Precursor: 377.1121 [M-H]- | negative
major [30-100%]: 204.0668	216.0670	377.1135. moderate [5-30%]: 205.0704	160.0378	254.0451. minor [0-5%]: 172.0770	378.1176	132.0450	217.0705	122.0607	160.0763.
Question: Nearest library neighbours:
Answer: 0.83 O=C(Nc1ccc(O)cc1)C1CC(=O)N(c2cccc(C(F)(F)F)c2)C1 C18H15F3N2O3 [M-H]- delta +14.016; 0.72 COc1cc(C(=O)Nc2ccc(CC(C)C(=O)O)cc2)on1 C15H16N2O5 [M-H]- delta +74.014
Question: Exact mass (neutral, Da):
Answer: 378.1191
Question: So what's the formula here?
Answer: C19H17F3N2O3
Question: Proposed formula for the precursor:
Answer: C19H16F3N2O3-
Question: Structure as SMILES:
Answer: Cc1ccc(NC(=O)C2CC(=O)N(c3cccc(C(F)(F)F)c3)C2)c(O)c1
Question: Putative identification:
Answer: N-(2-hydroxy-4-methylphenyl)-5-oxo-1-[3-(trifluoromethyl)phenyl]pyrrolidine-3-carboxamide
Question: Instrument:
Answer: Bruker timsTOF Pro 2
Question: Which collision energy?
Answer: 20 eV
Question: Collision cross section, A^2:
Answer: 191.8
